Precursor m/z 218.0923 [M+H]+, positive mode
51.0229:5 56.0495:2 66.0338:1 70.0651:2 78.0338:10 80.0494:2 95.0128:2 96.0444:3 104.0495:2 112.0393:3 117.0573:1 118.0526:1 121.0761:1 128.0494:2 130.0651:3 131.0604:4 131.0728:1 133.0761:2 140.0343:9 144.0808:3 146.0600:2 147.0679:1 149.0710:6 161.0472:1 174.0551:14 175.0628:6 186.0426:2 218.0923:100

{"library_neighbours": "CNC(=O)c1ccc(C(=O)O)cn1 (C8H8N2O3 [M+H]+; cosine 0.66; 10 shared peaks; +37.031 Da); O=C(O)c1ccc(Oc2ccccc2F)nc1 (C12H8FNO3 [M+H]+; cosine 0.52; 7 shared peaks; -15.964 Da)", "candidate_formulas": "C11H11N3O2 (-0.5 ppm), C6H12ClN7 (+3.5 ppm), C6H14F3N3S (-4.7 ppm); 4 CHNOPSFCl formulas within 5 ppm", "formula": "C11H11N3O2", "groups": "carboxylic acid; pyridine; pyrazole", "smiles": "Cc1cc(C)n(-c2ccc(C(=O)O)cn2)n1", "instrument": "Orbitrap ID-X, MSn scans merged into one pseudo-MS2", "collision_energy": "stepped or merged NCE 20/40/45/60"}
